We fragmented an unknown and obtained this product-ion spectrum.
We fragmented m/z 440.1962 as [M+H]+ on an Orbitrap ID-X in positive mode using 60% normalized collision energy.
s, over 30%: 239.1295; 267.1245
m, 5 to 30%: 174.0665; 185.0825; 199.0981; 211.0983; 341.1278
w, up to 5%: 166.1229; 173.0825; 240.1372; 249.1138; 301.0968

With [M+H]+ as the ion type, we get M = 440.1962 - 1.0073 = 439.1889.
73 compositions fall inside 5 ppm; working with C22H26ClN7O (+0.4 ppm; RDBE 13).
Breaking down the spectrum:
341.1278 C17H18ClN6+, loss of C5H9NO
301.0968 C14H14ClN6+, loss of C8H13NO
267.1245 C15H15N4O+, loss of C7H12ClN3
249.1138 C15H13N4+, loss of C7H14ClN3O
239.1295 C14H15N4+, loss of C8H12ClN3O
211.0983 C12H11N4+, loss of C10H16ClN3O
199.0981 C11H11N4+, loss of C11H16ClN3O
185.0825 C10H9N4+, loss of C12H18ClN3O
173.0825 C9H9N4+, loss of C13H18ClN3O
Match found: C22H26ClN7O / O=C(C1CCCN(c2ccc3[nH]c(C4(n5cc(Cl)cn5)CC4)nc3n2)C1)N1CCCC1
